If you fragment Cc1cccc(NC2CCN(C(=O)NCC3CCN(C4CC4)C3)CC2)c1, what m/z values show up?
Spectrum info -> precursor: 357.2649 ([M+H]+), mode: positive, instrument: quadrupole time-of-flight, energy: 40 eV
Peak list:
**TALL [above 30% of base peak]** 167.119
**MEDIUM [5-30%]** 122.097; 125.072
**SHORT [below 5%]** 84.081; 124.113; 189.103
CCS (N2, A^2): 198.0
